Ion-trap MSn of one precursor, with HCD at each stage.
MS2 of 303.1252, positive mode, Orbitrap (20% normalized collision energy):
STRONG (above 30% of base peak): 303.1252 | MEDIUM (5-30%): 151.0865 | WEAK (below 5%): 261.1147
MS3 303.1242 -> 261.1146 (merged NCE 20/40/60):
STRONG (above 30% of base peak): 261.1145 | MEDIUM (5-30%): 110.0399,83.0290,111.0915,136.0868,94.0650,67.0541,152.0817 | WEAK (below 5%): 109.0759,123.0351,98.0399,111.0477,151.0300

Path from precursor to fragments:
C15H16FN4O2+ -(C2H2O)-> C13H14FN4O+
- Which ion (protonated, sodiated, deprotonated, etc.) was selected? [M+H]+
- What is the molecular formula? C15H15FN4O2
- Molecular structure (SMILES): Cc1nnc(C2CCCN(c3nc4ccc(F)cc4o3)C2)o1
